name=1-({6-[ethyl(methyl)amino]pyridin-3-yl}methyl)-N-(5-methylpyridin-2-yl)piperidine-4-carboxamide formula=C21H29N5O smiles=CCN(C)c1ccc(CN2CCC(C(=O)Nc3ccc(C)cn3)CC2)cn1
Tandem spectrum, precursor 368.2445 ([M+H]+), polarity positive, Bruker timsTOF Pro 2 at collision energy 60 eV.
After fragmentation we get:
150.1175/78 (C9H14N2+)
150.1026/56 (C8H12N3+)
149.1074/999 (C9H13N2+)
148.1015/74 (C9H12N2+)
134.0834/344 (C8H10N2+)
121.0874/104
121.0777/327 (C7H9N2+)
119.0602/198 (C7H7N2+)
109.0748/74
108.0818/59 (C7H10N+)
107.0729/189 (C7H9N+)
94.0654/538 (C6H8N+)
93.0580/329 (C6H7N+)
92.0523/130 (C6H6N+)
91.0532/55
77.0377/144 (C6H5+)
